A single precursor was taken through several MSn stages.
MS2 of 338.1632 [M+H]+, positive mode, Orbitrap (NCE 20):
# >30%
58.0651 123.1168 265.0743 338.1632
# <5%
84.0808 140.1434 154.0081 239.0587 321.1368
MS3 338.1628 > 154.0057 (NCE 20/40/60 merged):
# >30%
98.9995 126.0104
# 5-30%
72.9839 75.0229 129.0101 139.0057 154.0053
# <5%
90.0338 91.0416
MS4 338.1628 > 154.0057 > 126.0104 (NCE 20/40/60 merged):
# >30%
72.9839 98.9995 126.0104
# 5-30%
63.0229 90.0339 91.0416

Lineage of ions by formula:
C17H25ClN3O2+ -(C10H20N2O)-> C7H5ClNO+ -(CO)-> C6H5ClN+
{"formula": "C17H24ClN3O2", "class": "Organic acids and derivatives > Carboxylic acids and derivatives > Amino acids, peptides, and analogues", "smiles": "CC1(C)CC(NC(=O)C(=O)Nc2ccc(Cl)cc2)CC(C)(C)N1"}
